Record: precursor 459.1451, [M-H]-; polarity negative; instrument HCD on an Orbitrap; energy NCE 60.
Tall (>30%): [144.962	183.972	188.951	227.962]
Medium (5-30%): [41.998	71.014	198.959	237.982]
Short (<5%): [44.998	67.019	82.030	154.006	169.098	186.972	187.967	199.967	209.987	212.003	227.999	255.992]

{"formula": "C21H30Cl2N2O5", "precursor_ion": "C21H29Cl2N2O5-", "class": "Carboxylic acids and derivatives / Amino acids, peptides, and analogues", "smiles": "CCCCCN(CCCOC)C(=O)C(CCC(=O)O)NC(=O)c1ccc(Cl)c(Cl)c1", "name": "Loxiglumide"}
